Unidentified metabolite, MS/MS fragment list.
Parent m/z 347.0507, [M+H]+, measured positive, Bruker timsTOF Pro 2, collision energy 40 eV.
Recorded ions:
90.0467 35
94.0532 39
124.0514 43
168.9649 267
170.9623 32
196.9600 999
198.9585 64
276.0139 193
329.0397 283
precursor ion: C15H16BrN4O+
fragments: 329.0397 C15H14BrN4+, 196.9600 C8H6BrO+, 168.9649 C7H6Br+
formula: C15H15BrN4O
rdbe: 10
smiles: Cc1cccc(C(=O)Nc2cc(C)n(CCC#N)n2)c1Br
